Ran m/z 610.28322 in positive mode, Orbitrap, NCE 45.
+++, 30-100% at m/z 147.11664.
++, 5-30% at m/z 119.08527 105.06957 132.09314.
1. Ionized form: [M+H]+
2. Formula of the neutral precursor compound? C35H39N5O3S
3. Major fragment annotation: 147.11664 C11H15+; 119.08527 C9H11+; 105.06957 C8H9+
4. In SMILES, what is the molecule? CCn1c(CCCc2ccc(-c3ccc(NS(=O)(=O)c4ccccc4)cn3)cc2)nn(Cc2ccc(C(C)(C)C)cc2)c1=O
